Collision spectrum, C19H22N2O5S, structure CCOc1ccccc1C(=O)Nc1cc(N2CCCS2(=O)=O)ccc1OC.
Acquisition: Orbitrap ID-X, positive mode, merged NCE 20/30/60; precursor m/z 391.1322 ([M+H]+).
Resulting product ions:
[149.059, 100] <C9H9O2+>,[121.065, 49] <C8H9O+>,[121.028, 33] <C7H5O2+>,[391.133, 12] <C19H23N2O5S+>,[131.049, 12] <C9H7O+>,[93.070, 10] <C7H9+>,[149.023, 8],[262.126, 7]
